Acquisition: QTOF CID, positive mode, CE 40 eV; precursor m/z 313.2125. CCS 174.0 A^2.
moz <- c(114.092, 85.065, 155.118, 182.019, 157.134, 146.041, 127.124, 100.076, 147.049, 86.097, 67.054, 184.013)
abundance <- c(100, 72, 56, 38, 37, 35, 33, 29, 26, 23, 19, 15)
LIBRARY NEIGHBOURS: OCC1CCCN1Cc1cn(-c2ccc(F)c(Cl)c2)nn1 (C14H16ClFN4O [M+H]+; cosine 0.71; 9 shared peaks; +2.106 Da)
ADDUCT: [M+H]+
FORMULA: C16H28N2O4
FRAGMENTS: 157.134 C8H17N2O+; 155.118 C8H15N2O+; 127.124 C7H15N2+; 114.092 C6H12NO+; 100.076 C5H10NO+; 86.097 C5H12N+; 85.065 C5H9O+; 67.054 C5H7+
SMILES: CC(OCC1CCCO1)C(=O)N1C(C)C(=O)N(C)C(C)C1C
